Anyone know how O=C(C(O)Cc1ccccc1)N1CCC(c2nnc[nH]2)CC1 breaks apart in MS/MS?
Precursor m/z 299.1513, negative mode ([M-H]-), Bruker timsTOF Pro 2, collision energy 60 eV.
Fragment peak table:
(151.099,100%)
(149.083,60%)
(94.041,53%)
(107.049,34%)
(120.056,17%)
(122.072,16%)
(121.053,9%)
(95.049,7%)
(134.072,7%)
(81.033,6%)
(108.056,5%)
(119.050,4%)
CCS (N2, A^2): 175.8
